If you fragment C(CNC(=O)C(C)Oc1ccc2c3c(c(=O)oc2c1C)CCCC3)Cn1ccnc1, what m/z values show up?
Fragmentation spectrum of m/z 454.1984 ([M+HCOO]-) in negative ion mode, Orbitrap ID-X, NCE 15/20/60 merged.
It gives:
peak_mz,I(rel),Annotation
44.9976,17,
67.0295,12,C3H3N2-
201.0553,4,C12H9O3-
229.0860,100,C14H13O3-
336.1708,7,C20H22N3O2-
408.1918,42,C23H26N3O4-
